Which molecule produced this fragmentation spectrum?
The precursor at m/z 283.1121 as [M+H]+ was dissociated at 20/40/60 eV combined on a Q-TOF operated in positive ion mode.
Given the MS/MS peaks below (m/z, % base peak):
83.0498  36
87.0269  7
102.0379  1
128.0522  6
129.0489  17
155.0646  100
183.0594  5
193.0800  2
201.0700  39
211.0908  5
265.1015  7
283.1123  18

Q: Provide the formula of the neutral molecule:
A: C13H18N2O3S
Q: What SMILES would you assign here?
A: Cc1nc(NC(=O)C(C)OC(=O)C2CC2C)sc1C
